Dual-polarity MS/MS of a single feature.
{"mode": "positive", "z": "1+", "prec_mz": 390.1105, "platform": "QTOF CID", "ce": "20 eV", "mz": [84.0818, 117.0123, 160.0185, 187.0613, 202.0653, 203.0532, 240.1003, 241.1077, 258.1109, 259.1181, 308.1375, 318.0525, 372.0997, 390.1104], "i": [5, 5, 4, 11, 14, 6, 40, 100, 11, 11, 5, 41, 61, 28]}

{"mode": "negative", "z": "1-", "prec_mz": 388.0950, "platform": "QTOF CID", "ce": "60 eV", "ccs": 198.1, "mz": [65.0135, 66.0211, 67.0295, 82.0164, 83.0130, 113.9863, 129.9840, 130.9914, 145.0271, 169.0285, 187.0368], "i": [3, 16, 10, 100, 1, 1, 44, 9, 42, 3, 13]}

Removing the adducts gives 389.1032 from 390.1105 as [M+H]+; 389.1023 from 388.0950 as [M-H]-.
- Give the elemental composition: C16H18F3N3O3S
- Product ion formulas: from the [M+H]+ precursor, 372.0997 C16H17F3N3O2S+, 318.0525 C12H11F3N3O2S+, 258.1109 C13H15F3NO+, 240.1003 C13H13F3N+, 84.0818 C5H10N+
- Structure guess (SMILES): CC1(C)CN(S(=O)(=O)c2c[nH]cn2)CC(c2cccc(C(F)(F)F)c2)O1
- Name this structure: 4-(1H-imidazole-4-sulfonyl)-2,2-dimethyl-6-[3-(trifluoromethyl)phenyl]morpholine
